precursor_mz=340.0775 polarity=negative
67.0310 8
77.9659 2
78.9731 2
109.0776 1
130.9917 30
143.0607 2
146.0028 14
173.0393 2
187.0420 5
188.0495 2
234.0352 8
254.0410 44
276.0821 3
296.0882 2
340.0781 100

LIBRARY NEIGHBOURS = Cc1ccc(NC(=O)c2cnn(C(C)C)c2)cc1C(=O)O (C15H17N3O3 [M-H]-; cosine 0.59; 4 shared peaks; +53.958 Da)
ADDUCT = [M-H]-
NEUTRAL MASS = 341.0846
CANDIDATE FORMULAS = C14H16FN3O4S (+0.6 ppm), C15H20NO4PS (-0.8 ppm), C10H15N9OS2 (+2.0 ppm), C14H19N3O3S2 (-5.9 ppm), C12H13F2N7OS (-6.6 ppm); 83 CHNOPSFCl formulas within 10 ppm
FORMULA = C14H16FN3O4S
FRAGMENTS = 254.0410 C10H9FN3O2S-; 146.0028 C3H4N3O2S-; 130.9917 C3H3N2O2S-
SMILES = CC(C)n1cnc(S(=O)(=O)NCc2cc(C(=O)O)ccc2F)c1
NAME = 4-fluoro-3-{[1-(propan-2-yl)-1H-imidazole-4-sulfonamido]methyl}benzoic acid
INSTRUMENT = Bruker timsTOF Pro 2
COLLISION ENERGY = stepped 20/40/60 eV
CCS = 168.9
